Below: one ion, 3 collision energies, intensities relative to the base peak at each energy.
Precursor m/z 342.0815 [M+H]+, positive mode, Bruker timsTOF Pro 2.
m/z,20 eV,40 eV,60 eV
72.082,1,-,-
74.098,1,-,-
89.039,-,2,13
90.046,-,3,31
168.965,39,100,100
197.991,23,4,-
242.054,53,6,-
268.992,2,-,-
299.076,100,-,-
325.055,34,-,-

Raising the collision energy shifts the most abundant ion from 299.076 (C13H20BrN2O+) to 168.965 (C7H6Br+).
Exercise: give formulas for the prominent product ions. 325.055 C14H18BrN2O2+; 299.076 C13H20BrN2O+; 242.054 C11H17BrN+; 197.991 C8H9BrN+; 168.965 C7H6Br+; 90.046 C7H6+; 89.039 C7H5+
Composition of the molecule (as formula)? C14H20BrN3O2
Molecular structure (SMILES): CC(C)CN(Cc1ccccc1Br)C(=O)CNC(N)=O
So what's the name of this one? N-[(2-bromophenyl)methyl]-2-(carbamoylamino)-N-(2-methylpropyl)acetamide
